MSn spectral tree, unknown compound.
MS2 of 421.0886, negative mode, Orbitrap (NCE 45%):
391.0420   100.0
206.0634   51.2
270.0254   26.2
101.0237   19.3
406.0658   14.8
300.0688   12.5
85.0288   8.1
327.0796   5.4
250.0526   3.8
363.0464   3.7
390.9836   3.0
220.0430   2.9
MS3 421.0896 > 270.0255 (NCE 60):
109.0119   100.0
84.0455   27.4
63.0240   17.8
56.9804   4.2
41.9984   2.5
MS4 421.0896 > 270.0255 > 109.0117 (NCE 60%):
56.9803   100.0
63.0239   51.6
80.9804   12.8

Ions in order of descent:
C19H21N2O5S2- -(C8H9NO2)-> C11H12NO3S2- -(C5H7NO3S)-> C6H5S-
How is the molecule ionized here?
[M-H]-
Formula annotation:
C19H22N2O5S2
Molecular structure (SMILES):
COc1ccc(NS(=O)(=O)c2cc3c(s2)CCN(C(=O)C2CC2)C3)cc1OC
Identity:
5-CYCLOPROPANECARBONYL-N-(3,4-DIMETHOXYPHENYL)-4H,5H,6H,7H-THIENO[3,2-C]PYRIDINE-2-SULFONAMIDE
